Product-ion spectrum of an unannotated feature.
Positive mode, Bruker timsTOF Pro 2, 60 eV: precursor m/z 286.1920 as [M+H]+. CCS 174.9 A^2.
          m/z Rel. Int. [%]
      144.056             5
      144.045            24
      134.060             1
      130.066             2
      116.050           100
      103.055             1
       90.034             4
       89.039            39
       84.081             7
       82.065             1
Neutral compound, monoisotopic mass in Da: 285.1841. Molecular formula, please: C17H23N3O. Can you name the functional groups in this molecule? amide; tertiary amine; nitrile; benzene ring; pyrrolidine. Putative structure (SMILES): CC1CN(C(C)C)CC1NC(=O)c1cccc(CC#N)c1.
